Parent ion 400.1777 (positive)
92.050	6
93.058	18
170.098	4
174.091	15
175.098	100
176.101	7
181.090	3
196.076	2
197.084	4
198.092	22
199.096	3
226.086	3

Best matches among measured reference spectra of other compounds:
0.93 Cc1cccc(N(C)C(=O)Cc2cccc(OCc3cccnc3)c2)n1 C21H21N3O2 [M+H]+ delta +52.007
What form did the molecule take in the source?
[M+H]+
Uncharged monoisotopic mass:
399.1695
Formulas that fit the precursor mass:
C12H24ClF2N9O2 (-1.3 ppm), C23H21N5O2 (+2.3 ppm), C18H19F2N9 (-6.8 ppm); 90 CHNOPSFCl formulas within 10 ppm
What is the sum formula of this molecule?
C23H21N5O2
Major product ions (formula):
198.092 C13H12NO+, 175.098 C9H11N4+, 93.058 C6H7N+
SMILES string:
c1cncc(COc2cccc(CC(=O)Nc3ccc(-c4nc(C)n[nH]4)cc3)c2)c1
Instrument:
Bruker timsTOF Pro 2
Which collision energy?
40 eV
CCS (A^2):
191.3
